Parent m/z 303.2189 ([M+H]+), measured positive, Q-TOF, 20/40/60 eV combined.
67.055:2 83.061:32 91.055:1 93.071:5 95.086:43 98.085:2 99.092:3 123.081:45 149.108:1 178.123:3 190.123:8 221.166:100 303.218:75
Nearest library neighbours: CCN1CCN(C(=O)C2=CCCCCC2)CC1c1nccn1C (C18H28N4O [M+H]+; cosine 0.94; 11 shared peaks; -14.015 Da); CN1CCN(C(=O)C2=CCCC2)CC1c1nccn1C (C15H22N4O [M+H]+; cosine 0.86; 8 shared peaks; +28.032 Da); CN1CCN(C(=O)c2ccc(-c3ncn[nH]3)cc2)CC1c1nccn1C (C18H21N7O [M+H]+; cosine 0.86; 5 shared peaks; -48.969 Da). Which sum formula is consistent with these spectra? C17H26N4O. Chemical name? 4-(cyclohept-1-ene-1-carbonyl)-1-methyl-2-(1-methyl-1H-imidazol-2-yl)piperazine. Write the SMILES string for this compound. O=C(C1=CCCCCC1)N1CCN(C)C(c2nccn2C)C1.
